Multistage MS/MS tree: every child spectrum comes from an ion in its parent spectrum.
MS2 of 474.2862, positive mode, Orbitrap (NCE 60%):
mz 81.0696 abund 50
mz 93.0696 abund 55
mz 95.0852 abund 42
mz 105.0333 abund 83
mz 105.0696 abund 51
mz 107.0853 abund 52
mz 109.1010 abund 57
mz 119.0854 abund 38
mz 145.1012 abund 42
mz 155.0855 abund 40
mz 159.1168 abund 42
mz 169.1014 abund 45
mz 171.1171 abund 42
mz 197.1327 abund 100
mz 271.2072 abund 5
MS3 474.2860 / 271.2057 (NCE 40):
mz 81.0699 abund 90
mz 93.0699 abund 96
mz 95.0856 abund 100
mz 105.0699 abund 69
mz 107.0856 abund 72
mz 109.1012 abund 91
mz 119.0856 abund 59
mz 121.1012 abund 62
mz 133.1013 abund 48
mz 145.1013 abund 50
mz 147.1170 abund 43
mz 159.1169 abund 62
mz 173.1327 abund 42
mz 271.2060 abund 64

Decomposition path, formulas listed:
C27H40NO6+, minus C8H13NO5 gives C19H27O+
1. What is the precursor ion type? [M+NH4]+
2. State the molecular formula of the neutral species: C27H36O6
3. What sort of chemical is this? Diterpenoids
4. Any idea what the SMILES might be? C=C1C(O)C(OC(=O)c2ccccc2)C2C(C)(C(=O)O)CCCC2(C)C1CCC(C)=CCO
